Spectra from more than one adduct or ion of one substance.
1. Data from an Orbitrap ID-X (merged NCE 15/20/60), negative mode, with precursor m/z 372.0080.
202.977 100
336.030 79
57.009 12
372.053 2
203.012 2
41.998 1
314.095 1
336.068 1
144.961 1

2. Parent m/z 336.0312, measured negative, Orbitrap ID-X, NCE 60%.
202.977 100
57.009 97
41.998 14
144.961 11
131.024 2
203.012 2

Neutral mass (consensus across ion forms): 337.0386 from 372.0080 as [M+Cl]-, 337.0385 from 336.0312 as [M-H]-
What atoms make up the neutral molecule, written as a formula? C15H13Cl2N3O2. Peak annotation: from the [M+Cl]- precursor, 336.030 C15H12Cl2N3O2-; 57.009 CHN2O-. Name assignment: 2-(3,4-dichlorobenzoyl)-N-(3-methylphenyl)hydrazinecarboxamide. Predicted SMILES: Cc1cccc(NC(=O)NNC(=O)c2ccc(Cl)c(Cl)c2)c1.
